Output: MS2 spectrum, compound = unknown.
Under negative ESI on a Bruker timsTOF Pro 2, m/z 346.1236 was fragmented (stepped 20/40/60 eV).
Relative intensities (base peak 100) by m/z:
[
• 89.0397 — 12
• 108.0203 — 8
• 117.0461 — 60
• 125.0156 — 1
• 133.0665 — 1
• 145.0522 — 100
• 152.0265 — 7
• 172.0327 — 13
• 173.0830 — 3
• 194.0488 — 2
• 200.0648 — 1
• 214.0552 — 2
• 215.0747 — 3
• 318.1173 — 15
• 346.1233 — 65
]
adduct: [M-H]-
formula: C15H15F2N7O
groups: amide; benzene ring; pyrazole
smiles: CC(C(=O)Nc1cnn(CC(F)F)c1)n1nnc(-c2ccccc2)n1
